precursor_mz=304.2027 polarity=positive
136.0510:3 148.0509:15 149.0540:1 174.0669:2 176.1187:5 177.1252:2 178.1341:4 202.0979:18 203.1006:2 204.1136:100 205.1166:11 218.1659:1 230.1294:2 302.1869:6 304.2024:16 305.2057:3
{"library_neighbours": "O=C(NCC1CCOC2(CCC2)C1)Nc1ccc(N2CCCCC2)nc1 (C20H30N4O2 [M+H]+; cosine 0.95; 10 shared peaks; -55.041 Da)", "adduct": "[M+H]+", "formula": "C17H25N3O2", "fragments": "204.1136 C11H14N3O+; 202.0979 C11H12N3O+; 148.0509 C7H6N3O+", "smiles": "CCC1OCCC1C(=O)Nc1ccc(N2CCCCC2)nc1", "name": "rac-(2R,3S)-2-ethyl-N-[6-(piperidin-1-yl)pyridin-3-yl]oxolane-3-carboxamide", "instrument": "Bruker timsTOF Pro 2", "collision_energy": "40 eV", "ccs": "181.7"}
